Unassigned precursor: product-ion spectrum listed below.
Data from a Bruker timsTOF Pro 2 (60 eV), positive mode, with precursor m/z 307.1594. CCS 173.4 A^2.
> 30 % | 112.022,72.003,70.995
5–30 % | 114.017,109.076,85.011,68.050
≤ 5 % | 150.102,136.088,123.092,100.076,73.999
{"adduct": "[M+H]+", "formula": "C15H22N4OS", "smiles": "Cc1csc(Cn2nc(C)c(C3COCCN3C)c2C)n1"}
